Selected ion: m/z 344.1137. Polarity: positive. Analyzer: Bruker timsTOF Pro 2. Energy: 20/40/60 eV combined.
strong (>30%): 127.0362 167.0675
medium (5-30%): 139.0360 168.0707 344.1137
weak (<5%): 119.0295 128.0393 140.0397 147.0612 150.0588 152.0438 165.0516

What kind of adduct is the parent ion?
[M+H]+
Candidate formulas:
C16H19F2NO3S (+3.1 ppm), C14H21F4NS2 (+3.7 ppm), C10H20Cl2FN7O (-7.6 ppm); 69 CHNOPSFCl formulas within 10 ppm
Write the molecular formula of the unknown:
C16H19F2NO3S
What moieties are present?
amide; sulfone; benzene ring; aryl fluoride
Give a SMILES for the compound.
CC1C(NC(=O)C2(c3ccc(F)cc3F)CCC2)CCS1(=O)=O
What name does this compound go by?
1-(2,4-difluorophenyl)-N-[(2S,3S)-2-methyl-1,1-dioxo-1lambda6-thiolan-3-yl]cyclobutane-1-carboxamide
